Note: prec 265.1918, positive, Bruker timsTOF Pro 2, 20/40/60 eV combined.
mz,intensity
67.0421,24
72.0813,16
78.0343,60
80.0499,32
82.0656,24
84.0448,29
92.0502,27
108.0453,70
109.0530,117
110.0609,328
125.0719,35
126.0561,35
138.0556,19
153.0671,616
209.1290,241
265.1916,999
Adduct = [M+H]+
Formula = C15H24N2O2
Fragments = 209.1290 C11H17N2O2+, 153.0671 C7H9N2O2+, 110.0609 C6H8NO+
Smiles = CCC(C)N(C(=O)c1ccn(C)c(=O)c1)C(C)CC
